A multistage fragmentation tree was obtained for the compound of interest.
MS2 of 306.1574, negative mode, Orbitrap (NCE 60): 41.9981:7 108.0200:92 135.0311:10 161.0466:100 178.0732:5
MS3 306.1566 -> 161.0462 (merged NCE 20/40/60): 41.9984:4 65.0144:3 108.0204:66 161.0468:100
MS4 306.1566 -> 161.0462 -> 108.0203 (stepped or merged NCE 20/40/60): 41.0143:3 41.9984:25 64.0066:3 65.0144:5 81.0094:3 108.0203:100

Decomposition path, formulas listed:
C14H20N5O3- -(C7H15NO2)-> C7H5N4O- -(C3H3N)-> C4H2N3O-
Adduct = [M-H]-
Formula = C14H21N5O3
Smiles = CC(C)CC(C)OC(=O)NC(C)c1nnc2c(=O)[nH]ccn12
